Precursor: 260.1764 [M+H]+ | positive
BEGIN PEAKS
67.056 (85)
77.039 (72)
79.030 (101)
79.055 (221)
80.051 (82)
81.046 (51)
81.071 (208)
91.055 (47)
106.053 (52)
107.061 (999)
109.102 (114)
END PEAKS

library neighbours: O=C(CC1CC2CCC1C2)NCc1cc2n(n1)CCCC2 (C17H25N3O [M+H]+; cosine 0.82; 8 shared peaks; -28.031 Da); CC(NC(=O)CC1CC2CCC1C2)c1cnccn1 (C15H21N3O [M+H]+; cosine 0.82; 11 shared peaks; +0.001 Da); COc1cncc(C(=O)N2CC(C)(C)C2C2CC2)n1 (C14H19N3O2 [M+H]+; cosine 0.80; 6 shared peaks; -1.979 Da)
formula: C15H21N3O
fragments: 109.102 C8H13+, 107.061 C6H7N2+, 81.071 C6H9+, 79.055 C6H7+, 79.030 C4H3N2+
smiles: CC(NC(=O)C1CCC2(CC1)CC2)c1cnccn1
instrument: Bruker timsTOF Pro 2
collision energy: 60 eV
ccs: 162.8
